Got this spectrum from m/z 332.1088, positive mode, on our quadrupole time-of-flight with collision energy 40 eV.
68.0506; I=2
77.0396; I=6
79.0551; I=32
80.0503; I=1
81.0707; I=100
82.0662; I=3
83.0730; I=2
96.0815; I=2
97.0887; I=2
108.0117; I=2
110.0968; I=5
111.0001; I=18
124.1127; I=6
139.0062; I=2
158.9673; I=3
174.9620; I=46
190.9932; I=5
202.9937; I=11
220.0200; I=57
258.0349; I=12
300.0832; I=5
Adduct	[M+H]+
Formula	C15H22ClNO3S
Diagnostic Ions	77.0396 = phenyl
Rdbe	5
Smiles	COC1CCC(NCCS(=O)(=O)c2ccc(Cl)cc2)CC1
